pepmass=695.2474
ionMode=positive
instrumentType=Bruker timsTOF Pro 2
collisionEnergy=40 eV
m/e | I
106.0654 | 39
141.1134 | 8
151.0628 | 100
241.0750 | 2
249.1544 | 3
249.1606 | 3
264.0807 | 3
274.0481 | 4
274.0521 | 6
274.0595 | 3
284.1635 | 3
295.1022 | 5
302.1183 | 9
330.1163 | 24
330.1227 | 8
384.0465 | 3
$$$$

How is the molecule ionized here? [2M+H]+. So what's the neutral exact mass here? 347.1191. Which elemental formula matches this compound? C18H21NO4S. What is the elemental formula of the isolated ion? C36H43N2O8S2+. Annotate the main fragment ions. 330.1163 C18H20NO3S+, 274.0521 C14H12NO3S+, 106.0654 C7H8N+. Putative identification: 2-[3-(2-tert-butylbenzenesulfonamido)phenyl]acetic acid. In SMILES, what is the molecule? CC(C)(C)c1ccccc1S(=O)(=O)Nc1cccc(CC(=O)O)c1.
